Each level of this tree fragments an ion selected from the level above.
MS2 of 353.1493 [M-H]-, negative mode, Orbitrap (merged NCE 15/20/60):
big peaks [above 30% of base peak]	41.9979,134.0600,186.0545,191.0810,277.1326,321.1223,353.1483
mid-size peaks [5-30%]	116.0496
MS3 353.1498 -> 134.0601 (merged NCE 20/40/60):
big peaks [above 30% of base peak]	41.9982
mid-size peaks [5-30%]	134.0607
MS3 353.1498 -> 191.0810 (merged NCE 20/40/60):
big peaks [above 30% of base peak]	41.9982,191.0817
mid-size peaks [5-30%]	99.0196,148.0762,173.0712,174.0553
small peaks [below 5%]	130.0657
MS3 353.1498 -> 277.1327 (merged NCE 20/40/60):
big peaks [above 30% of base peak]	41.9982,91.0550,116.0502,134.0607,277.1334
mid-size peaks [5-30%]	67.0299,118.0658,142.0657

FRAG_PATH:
C20H21N2O4- -(C2H4O3)-> C18H17N2O-
Q: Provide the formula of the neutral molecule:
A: C20H22N2O4
Q: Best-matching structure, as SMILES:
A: COC(=O)C(Cc1ccccc1)NC(=O)CNC(=O)c1ccc(C)cc1
